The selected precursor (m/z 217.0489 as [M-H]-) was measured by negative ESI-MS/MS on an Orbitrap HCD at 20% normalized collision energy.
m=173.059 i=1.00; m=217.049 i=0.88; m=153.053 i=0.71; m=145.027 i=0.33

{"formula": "C10H9F3O2", "fragments": "173.059 C9H8F3-, 153.053 C9H7F2-, 145.027 C7H4F3-", "groups": "carboxylic acid, benzene ring, trifluoromethyl", "smiles": "CC(C(=O)O)c1ccc(C(F)(F)F)cc1"}
